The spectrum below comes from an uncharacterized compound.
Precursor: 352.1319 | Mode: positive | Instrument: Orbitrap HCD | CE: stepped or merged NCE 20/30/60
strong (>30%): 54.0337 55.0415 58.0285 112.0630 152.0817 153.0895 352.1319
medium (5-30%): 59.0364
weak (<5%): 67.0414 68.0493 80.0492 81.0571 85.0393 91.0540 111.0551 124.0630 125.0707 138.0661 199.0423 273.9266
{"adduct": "[M+H]+", "formula": "C16H21N3O4S", "smiles": "CCOc1ccc(S(=O)(=O)N2CCOc3c2c(C)nn3C)cc1C"}
